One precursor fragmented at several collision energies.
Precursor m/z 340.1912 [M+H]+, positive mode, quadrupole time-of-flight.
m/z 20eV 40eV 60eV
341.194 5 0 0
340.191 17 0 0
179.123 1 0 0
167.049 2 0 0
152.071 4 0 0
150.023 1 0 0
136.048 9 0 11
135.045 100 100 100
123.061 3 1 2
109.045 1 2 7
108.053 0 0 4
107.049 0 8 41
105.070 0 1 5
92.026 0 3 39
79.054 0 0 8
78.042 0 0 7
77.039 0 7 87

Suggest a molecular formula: C21H25NO3. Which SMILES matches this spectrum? COc1ccc(C(=O)NCC2(c3ccccc3C)CCOCC2)cc1.
